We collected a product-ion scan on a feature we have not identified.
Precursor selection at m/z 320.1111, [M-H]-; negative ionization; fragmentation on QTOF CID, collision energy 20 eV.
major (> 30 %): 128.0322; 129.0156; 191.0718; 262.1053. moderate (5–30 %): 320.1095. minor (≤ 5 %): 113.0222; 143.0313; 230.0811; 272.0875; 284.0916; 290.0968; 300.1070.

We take [M-H]-, so the intact neutral weighs 320.1111 + 1.0073 = 321.1184 Da.
Of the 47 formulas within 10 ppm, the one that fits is C17H17F2NO3 (+2.3 ppm, RDBE 9).
Major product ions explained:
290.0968 C16H14F2NO2-, loss of formaldehyde (CH2O)
262.1053 C15H14F2NO-, loss of C2H2O2
191.0718 C11H11O3-, loss of C6H5F2N
129.0156 C6H3F2O-, loss of C11H13NO2
Cleaved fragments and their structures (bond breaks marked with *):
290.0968 *Cc1cccc(CNC(=O)COc2cc(F)cc(F)c2)c1
129.0156 *Oc1cc(F)cc(F)c1
So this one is 2-(3,5-difluorophenoxy)-N-{[3-(methoxymethyl)phenyl]methyl}acetamide, C17H17F2NO3, with SMILES COCc1cccc(CNC(=O)COc2cc(F)cc(F)c2)c1.
